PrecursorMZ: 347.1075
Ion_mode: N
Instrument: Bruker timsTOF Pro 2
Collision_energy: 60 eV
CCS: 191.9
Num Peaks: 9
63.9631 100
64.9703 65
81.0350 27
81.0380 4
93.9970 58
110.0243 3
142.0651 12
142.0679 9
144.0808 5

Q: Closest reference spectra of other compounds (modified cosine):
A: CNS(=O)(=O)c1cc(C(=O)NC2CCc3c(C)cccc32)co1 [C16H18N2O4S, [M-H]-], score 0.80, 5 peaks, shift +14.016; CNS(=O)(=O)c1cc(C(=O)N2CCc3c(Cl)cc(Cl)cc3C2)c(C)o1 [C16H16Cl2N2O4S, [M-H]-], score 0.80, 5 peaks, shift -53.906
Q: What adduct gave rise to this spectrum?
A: [M-H]-
Q: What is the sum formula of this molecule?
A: C17H20N2O4S
Q: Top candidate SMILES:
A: c1cccc(C2(CNC(=O)c3cc(S(=O)(=O)NC)oc3C)CC2)c1
